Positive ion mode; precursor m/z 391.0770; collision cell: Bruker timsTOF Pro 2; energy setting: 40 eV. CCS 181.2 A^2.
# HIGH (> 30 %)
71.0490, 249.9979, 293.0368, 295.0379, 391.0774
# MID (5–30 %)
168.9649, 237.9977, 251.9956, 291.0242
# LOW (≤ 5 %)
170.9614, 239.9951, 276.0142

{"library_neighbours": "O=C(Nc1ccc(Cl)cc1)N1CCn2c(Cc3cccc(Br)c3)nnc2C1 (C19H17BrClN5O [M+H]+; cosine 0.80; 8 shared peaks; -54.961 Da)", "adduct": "[M+H]+", "formula": "C17H19BrN4O2", "smiles": "O=C(C1CCCO1)N1CCn2c(Cc3cccc(Br)c3)nnc2C1"}
